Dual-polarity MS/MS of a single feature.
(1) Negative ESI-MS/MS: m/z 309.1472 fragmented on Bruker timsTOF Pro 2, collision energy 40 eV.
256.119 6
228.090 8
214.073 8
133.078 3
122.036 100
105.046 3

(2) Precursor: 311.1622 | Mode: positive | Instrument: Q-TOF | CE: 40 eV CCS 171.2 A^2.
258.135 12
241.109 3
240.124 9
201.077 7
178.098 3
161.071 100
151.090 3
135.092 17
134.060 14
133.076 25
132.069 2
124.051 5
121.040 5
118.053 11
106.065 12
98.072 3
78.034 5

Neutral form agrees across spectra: 310.1545 from 309.1472 as [M-H]-; 310.1549 from 311.1622 as [M+H]+.
Formula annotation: C16H18N6O. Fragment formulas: from the [M-H]- precursor, 256.119 C13H14N5O-, 228.090 C11H10N5O-, 214.073 C10H8N5O-, 133.078 C8H9N2-, 122.036 C5H4N3O-. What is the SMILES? C(CC#N)n1nc(C)cc1NC(=O)c1ccc(NC2CC2)nc1.
